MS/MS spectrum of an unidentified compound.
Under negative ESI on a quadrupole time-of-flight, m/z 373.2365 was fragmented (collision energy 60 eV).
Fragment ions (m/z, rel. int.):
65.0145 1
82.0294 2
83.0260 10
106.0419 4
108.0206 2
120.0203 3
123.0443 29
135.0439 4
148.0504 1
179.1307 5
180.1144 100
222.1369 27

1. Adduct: [M-H]-
2. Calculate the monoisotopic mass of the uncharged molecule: 374.2430
3. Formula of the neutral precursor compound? C19H30N6O2
4. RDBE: 8
5. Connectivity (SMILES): CN(Cc1cc(=O)[nH]c(N)n1)C1CCN(C(=O)NCC2(C3CC3)CCC2)C1
